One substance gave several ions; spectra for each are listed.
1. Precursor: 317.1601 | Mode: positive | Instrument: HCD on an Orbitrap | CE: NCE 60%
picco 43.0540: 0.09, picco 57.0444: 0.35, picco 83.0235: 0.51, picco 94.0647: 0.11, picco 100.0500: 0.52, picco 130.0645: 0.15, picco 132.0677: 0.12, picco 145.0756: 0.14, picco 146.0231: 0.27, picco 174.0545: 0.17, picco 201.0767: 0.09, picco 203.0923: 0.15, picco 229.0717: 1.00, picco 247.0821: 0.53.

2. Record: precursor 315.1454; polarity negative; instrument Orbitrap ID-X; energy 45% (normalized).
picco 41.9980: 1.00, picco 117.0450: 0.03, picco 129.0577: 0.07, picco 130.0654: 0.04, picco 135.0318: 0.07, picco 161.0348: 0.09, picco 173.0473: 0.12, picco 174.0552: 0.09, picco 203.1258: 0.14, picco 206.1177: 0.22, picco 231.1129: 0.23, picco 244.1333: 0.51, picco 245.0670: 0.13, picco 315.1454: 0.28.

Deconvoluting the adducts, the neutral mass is 316.1528 from 317.1601 as [M+H]+, 316.1527 from 315.1454 as [M-H]-.
Formula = C16H20N4O3
Fragments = from the [M-H]- precursor, 245.0670 C11H9N4O3-; 206.1177 C12H16NO2-; 174.0552 C10H8NO2-; 129.0577 C9H7N-; 41.9980 CNO-
Name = pentyl 4-[(6-methyl-3-oxo-2,3-dihydro-1,2,4-triazin-5-yl)amino]benzoate
Smiles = CCCCCOC(=O)c1ccc(Nc2nc(=O)[nH]nc2C)cc1
